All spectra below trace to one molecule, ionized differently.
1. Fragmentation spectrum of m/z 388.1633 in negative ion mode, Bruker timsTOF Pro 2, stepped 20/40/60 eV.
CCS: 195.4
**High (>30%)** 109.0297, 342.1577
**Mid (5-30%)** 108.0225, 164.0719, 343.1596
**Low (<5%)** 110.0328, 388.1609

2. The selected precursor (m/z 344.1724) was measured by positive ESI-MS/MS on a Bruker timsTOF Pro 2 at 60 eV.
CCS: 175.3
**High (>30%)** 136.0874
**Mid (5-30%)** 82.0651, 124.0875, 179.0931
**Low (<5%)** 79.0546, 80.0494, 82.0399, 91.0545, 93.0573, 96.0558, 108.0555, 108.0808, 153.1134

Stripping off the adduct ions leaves 343.1651 from 388.1633 as [M+HCOO]-, 343.1651 from 344.1724 as [M+H]+.
1. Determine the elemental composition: C17H21N5O3
2. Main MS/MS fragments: from the [M+HCOO]- precursor, 342.1577 C17H20N5O3-; 164.0719 C9H10NO2-; 109.0297 C6H5O2-
3. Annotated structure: O=C(NCc1nnc2n1CCCC2)NCC1COc2ccccc2O1
